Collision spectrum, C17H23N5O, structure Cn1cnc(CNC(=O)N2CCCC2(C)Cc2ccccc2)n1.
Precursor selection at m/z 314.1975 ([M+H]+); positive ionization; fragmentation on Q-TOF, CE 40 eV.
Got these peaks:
High [> 30 %]: m/z 202.1234, 96.0564, 91.0550, 84.0812
Mid [5–30 %]: m/z 113.0830, 117.0707, 105.0707, 131.0858, 160.1125
Low [≤ 5 %]: m/z 185.0970, 81.0704, 186.0931, 129.0706, 69.0449, 174.1286, 157.1021, 146.0973, 167.0861
